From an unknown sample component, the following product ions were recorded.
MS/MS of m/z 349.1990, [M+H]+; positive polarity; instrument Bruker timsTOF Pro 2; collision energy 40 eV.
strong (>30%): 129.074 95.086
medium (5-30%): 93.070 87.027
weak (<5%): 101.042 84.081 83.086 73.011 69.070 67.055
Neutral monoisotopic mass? 348.1905. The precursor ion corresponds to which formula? C16H33N2O2S2+. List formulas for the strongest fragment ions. 129.074 C7H13S+; 101.042 C5H9S+; 95.086 C7H11+; 93.070 C7H9+; 87.027 C4H7S+; 84.081 C5H10N+; 69.070 C5H9+. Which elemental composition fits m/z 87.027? C4H7S+. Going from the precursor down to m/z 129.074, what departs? C9H20N2O2S. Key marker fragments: 84.081 = tetrahydropyridinium (piperidine type). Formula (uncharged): C16H32N2O2S2. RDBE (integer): 2. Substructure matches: secondary amine; sulfonamide; thioether; piperidine. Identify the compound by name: 1-(2-methylpropanesulfonyl)-N-[5-(propan-2-yl)thiolan-3-yl]piperidin-4-amine. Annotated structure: CC(C)CS(=O)(=O)N1CCC(NC2CSC(C(C)C)C2)CC1.
